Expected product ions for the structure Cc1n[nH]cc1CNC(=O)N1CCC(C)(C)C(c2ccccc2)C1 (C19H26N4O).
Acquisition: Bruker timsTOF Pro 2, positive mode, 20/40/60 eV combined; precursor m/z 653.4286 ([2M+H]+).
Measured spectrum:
327.2186	100	C19H27N4O+
245.1652	52	C15H21N2O+
216.1391	39	C14H18NO+
83.0611	21	C4H7N2+
188.1438	9	C13H18N+
233.1663	3	C14H21N2O+
190.1609	3	C13H20N+
132.0827	3	C9H10N+
95.0615	2	C5H7N2+
Collision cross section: 257.9
